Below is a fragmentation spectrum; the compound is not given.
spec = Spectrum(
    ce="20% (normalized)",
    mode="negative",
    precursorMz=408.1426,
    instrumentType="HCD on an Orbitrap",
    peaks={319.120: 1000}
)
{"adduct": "[M+HCOO]-", "formula": "C18H17N7O2", "smiles": "c1ccc2c(c1)CC(C(N)=O)N(C(=O)c1cccc(-n3nnnc3N)c1)C2"}
